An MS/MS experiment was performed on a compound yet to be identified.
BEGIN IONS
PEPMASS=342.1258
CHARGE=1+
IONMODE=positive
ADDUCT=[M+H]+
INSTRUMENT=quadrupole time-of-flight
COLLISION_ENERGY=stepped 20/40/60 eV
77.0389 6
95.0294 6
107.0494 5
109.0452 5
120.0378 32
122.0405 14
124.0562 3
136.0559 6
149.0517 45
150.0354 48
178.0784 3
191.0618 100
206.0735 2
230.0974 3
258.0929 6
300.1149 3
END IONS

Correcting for [M+H]+, the parent compound comes out at 342.1258 - 1.0073 = 341.1185 Da.
Formula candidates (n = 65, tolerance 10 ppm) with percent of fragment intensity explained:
C15H17F2N3O4 -0.6 ppm, 96%
C18H16FN3O3 +2.8 ppm, 98%
C13H17ClFN7O +5.3 ppm, 100%
C12H17FN7O2P +5.8 ppm, 100%
Coverage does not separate C18H16FN3O3 from C13H17ClFN7O; the formula is C18H16FN3O3 (+2.8 ppm, RDBE 12).
Taking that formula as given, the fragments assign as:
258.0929 C15H13FNO2+, loss of C3H4N2O
191.0618 C10H8FN2O+, loss of C8H9NO2
150.0354 C8H5FNO+, loss of C10H12N2O2
149.0517 C8H6FN2+, loss of C10H11NO3
136.0559 C8H7FN+, loss of C10H10N2O3
122.0405 C7H5FN+, loss of C11H12N2O3
107.0494 C7H7O+, loss of C11H10FN3O2
95.0294 C6H4F+, loss of C12H13N3O3
77.0389 C6H5+, loss of C12H12FN3O3; phenyl
Rough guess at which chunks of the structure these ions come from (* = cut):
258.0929 *C(NC(=O)COc1ccccc1)c1ccccc1F
191.0618 *C(c1noc(C)n1)c1ccccc1F
150.0354 *C(=O)NC(*)c1ccccc1F
122.0405 *NC(*)c1ccccc1F
Conclusion: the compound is O(CC(=O)NC(c1noc(C)n1)c1ccccc1F)c1ccccc1, formula C18H16FN3O3.
